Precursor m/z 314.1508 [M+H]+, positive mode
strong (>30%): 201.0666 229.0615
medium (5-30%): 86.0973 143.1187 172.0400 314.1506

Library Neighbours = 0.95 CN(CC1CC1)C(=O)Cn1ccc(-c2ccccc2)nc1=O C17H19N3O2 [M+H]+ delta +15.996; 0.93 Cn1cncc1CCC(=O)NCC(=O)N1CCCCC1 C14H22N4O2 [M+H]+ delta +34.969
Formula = C17H19N3O3
Fragments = 229.0615 C12H9N2O3+; 201.0666 C11H9N2O2+; 172.0400 C10H6NO2+; 143.1187 C7H15N2O+; 86.0973 C5H12N+
Rdbe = 10
Smiles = CC1CCN(C(=O)CNC(=O)c2c[nH]c3ccccc3c2=O)C1
Instrument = Bruker timsTOF Pro 2
Collision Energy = 20 eV
Ccs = 176.1
